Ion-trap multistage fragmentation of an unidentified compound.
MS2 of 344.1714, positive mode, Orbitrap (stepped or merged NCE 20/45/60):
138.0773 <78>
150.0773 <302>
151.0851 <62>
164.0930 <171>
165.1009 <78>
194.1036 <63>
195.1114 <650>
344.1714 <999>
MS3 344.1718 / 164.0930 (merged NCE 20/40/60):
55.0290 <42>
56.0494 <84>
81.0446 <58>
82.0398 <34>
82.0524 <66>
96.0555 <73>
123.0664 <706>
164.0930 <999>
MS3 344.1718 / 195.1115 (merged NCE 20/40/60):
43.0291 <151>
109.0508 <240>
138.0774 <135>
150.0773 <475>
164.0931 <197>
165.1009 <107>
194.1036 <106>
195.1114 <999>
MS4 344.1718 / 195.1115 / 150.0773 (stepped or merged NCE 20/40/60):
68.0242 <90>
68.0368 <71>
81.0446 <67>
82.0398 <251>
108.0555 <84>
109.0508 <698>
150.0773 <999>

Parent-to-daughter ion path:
C17H22N5O3+, minus C10H12O3 gives C7H10N5+
C17H22N5O3+, minus C9H9O2 gives C8H13N5O+, minus C2H5O gives C6H8N5+
Give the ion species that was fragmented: [M+H]+
Write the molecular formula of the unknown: C17H21N5O3
Can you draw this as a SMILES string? CCC(=O)c1ccc(OCc2nc(N)nc(N3CCOCC3)n2)cc1
